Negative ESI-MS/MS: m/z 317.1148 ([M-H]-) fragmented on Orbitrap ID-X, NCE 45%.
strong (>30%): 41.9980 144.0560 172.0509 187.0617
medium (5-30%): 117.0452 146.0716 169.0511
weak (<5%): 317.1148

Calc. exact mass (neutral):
318.1229
Annotate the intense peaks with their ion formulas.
187.0617 C9H7N4O-; 172.0509 C9H6N3O-; 169.0511 C9H5N4-; 146.0716 C8H8N3-; 144.0560 C8H6N3-; 117.0452 C7H5N2-; 41.9980 CNO-
What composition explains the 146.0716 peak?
C8H8N3-
Product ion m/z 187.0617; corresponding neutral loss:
C8H6N2
Which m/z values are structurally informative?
41.9980 = cyanate
Candidate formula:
C17H14N6O
Q: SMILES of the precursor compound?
O=C(NCc1nc2ccccc2[nH]1)c1cc(-c2ccncc2)n[nH]1
